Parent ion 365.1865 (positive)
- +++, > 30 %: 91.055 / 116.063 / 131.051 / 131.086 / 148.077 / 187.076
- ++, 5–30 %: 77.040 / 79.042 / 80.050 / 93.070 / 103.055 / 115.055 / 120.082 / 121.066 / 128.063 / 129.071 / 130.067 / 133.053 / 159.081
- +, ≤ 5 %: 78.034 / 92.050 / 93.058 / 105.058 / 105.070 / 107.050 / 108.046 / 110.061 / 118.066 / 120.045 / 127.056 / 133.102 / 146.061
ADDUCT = [M+H]+
NEUTRAL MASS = 364.1787
FORMULA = C22H24N2O3
RDBE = 12
GROUPS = amide; benzene ring; pyridine; furan
SMILES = Cc1ccc(C)c2oc(C(=O)N(C)C3CCOC3c3cccnc3)c(C)c12
NAME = N,3,4,7-tetramethyl-N-[(2R,3S)-2-(pyridin-3-yl)oxolan-3-yl]-1-benzofuran-2-carboxamide
INSTRUMENT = Bruker timsTOF Pro 2
COLLISION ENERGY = 60 eV
CCS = 195.2
